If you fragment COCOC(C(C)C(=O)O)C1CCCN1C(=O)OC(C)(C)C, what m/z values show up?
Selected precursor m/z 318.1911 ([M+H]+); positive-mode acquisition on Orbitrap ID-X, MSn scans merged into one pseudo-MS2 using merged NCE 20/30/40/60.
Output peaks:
|Mass|Height|ion|
|:-:|:-:|:-:|
|42.0338|13|C2H4N+|
|55.0541|13|C4H7+|
|84.0806|24|C5H10N+|
|110.0963|15|C7H12N+|
|138.0912|14|C8H12NO+|
|150.0912|16|C9H12NO+|
|156.1017|23|C8H14NO2+|
|186.1123|100|C9H16NO3+|
